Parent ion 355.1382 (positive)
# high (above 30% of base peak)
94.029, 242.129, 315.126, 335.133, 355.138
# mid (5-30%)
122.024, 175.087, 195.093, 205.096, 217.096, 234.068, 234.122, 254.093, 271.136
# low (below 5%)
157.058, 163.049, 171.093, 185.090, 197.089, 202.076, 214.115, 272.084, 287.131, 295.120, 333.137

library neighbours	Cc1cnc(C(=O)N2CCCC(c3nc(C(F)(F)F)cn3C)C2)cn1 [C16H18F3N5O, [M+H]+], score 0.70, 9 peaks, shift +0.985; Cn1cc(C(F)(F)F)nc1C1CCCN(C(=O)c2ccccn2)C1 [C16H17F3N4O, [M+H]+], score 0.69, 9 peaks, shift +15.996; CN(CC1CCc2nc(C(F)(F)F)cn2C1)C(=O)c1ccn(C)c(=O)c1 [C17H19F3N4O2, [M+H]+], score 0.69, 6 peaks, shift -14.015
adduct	[M+H]+
neutral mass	354.1304
formula	C16H17F3N4O2
precursor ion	C16H18F3N4O2+
fragments	335.133 C16H17F2N4O2+; 315.126 C16H16FN4O2+; 217.096 C10H12F3N2+; 205.096 C9H12F3N2+; 122.024 C6H4NO2+
neutral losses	FH (hydrogen fluoride) to 335.133
smiles	Cn1cc(C(F)(F)F)nc1C1CCCN(C(=O)c2cccc(=O)[nH]2)C1
instrument	Bruker timsTOF Pro 2
collision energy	20/40/60 eV combined
ccs	174.7
